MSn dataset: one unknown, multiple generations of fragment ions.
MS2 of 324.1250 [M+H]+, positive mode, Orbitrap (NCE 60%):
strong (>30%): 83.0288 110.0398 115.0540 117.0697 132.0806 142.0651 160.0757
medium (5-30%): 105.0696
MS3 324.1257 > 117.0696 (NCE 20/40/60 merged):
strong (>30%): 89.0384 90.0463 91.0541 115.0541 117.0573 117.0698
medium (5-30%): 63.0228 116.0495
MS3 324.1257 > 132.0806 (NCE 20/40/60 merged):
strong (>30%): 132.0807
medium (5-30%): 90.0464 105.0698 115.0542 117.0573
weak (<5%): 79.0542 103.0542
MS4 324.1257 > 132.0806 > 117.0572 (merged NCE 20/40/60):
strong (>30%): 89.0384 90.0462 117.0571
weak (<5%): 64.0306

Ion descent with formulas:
C17H15FN5O+ -(C8H6FN5O)-> C9H9+
C17H15FN5O+ -(C8H5FN4O)-> C9H10N+ -(CH3)-> C8H7N+
Formula: C17H14FN5O
Smiles: O=C(c1nnn(-c2ccc(F)cc2)n1)N1CCc2ccccc2C1
